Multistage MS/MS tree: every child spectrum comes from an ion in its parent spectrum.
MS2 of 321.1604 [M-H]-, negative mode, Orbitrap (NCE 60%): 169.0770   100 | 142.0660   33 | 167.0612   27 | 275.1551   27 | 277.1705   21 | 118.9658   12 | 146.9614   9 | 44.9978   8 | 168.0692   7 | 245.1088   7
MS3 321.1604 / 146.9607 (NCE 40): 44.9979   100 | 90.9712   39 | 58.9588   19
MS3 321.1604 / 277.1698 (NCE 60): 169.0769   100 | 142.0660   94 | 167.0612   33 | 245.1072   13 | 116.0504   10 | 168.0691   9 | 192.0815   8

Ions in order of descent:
C20H21N2O2-, minus CO2 gives C19H21N2-
- Which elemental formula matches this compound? C20H22N2O2
- Putative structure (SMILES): CCC12C=C(C(=O)O)n3c4c(c5ccccc53)CCN(CCC1)C42
- Name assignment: Apovincaminic acid
